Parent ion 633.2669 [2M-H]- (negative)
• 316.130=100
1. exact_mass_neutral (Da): 317.1376
2. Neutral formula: C16H19N3O4
3. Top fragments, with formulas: 316.130 C16H18N3O4-
4. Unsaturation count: 9
5. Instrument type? Bruker timsTOF Pro 2
6. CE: 20 eV
7. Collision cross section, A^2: 240.0
